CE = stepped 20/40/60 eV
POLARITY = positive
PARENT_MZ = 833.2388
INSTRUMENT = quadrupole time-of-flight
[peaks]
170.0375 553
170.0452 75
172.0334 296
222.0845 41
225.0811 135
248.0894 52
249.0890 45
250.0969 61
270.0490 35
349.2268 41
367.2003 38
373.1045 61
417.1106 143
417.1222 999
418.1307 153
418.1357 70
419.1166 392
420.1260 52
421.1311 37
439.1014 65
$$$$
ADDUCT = [2M+H]+
NEUTRAL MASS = 416.1139
FORMULA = C21H21ClN2O5
PRECURSOR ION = C42H43Cl2N4O10+
FRAGMENTS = 170.0452 C7H8NO4+; 170.0375 C8H9ClNO+
RDBE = 12
NAME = 2-{[1-(5-chloro-2-methoxyphenyl)-5-oxopyrrolidin-3-yl]formamido}-3-phenylpropanoic acid
SMILES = COc1ccc(Cl)cc1N1CC(C(=O)NC(Cc2ccccc2)C(=O)O)CC1=O
